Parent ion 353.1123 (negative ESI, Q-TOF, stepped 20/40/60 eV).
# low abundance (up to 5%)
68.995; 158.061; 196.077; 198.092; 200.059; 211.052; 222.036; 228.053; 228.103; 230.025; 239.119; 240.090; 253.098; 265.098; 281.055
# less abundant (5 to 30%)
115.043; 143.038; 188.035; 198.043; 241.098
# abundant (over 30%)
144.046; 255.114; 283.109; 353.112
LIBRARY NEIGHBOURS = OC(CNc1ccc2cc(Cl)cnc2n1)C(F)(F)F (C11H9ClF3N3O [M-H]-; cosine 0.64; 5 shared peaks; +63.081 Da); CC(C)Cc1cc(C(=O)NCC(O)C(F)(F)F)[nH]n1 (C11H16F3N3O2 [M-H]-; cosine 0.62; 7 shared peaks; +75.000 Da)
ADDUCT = [M-H]-
FORMULA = C17H17F3N2O3
FRAGMENTS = 283.109 C16H15N2O3-; 255.114 C15H15N2O2-; 241.098 C14H13N2O2-; 198.043 C11H6N2O2-; 144.046 C9H6NO-
RDBE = 9
NAME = 3-[2,2-dimethyl-6-(trifluoromethyl)morpholine-4-carbonyl]-1,2-dihydroisoquinolin-1-one
SMILES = CC1(C)CN(C(=O)c2cc3ccccc3c(=O)[nH]2)CC(C(F)(F)F)O1
